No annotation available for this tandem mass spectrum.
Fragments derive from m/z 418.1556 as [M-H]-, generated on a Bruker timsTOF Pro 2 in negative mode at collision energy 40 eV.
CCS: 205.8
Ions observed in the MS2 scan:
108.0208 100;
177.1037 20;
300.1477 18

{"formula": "C19H25N5O4S", "smiles": "COc1ccccc1N1CCN(C(=O)Nc2ccnn2C2CCS(=O)(=O)C2)CC1"}
